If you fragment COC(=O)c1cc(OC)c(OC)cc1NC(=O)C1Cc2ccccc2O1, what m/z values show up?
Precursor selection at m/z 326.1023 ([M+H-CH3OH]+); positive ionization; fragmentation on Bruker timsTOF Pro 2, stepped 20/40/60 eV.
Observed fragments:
326.1026 Th, 100
208.0617 Th, 50
91.0549 Th, 40
308.0914 Th, 32
173.0239 Th, 28
103.0549 Th, 26
180.0672 Th, 22
264.0651 Th, 16
206.0470 Th, 15
147.0449 Th, 15
150.0557 Th, 12
119.0498 Th, 12
152.0710 Th, 10
77.0389 Th, 10
149.0477 Th, 8
236.0703 Th, 8
298.1076 Th, 8
135.0322 Th, 6
292.0607 Th, 6
125.0605 Th, 6
CCS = 176.2
